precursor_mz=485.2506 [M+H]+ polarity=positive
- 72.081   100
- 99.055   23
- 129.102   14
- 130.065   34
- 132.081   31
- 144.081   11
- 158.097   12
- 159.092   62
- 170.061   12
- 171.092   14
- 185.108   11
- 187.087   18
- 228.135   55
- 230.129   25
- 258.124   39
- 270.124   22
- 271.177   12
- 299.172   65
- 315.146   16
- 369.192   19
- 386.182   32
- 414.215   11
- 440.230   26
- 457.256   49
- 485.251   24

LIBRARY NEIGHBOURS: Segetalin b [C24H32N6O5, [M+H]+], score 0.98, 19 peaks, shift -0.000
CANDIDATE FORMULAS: C24H32N6O5 (-0.2 ppm), C24H37F5O2S (-0.2 ppm), C19H38ClF5N4S (+1.5 ppm), C23H35F2N4O3P (+3.8 ppm), C18H37ClN6O7 (+4.3 ppm); 97 CHNOPSFCl formulas within 5 ppm
FORMULA: C24H32N6O5
FRAGMENTS: 457.256 C23H33N6O4+; 159.092 C10H11N2+; 132.081 C9H10N+; 130.065 C9H8N+; 72.081 C4H10N+
RDBE: 12
SMILES: CC1NC(=O)CNC(=O)C(C(C)C)NC(=O)C(C)NC(=O)C(Cc2c[nH]c3ccccc23)NC1=O
INSTRUMENT: Orbitrap ID-X
COLLISION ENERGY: stepped or merged NCE 20/30/60
